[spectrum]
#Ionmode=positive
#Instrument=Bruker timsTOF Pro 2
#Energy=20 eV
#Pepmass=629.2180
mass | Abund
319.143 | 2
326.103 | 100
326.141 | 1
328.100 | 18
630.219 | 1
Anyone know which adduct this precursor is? [2M+Na]+. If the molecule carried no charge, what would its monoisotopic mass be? 303.1138. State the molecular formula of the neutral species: C16H18ClN3O.
